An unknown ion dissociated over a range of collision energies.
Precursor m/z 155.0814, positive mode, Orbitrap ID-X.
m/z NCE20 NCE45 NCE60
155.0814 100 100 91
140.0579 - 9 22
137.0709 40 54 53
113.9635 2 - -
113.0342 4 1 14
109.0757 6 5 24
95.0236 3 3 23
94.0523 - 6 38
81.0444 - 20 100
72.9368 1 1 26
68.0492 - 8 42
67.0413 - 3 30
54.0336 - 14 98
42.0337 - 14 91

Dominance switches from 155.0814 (C7H11N2O2+) to 81.0444 (C4H5N2+) across the collision energy range.
Question: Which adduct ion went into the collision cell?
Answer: [M+H]+
Question: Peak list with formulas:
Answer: 140.0579 C6H8N2O2+, 137.0709 C7H9N2O+, 113.0342 C4H5N2O2+, 109.0757 C6H9N2+, 95.0236 C4H3N2O+, 94.0523 C5H6N2+, 81.0444 C4H5N2+
Question: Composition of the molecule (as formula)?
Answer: C7H10N2O2
Question: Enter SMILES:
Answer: CCc1cc(C(=O)O)nn1C
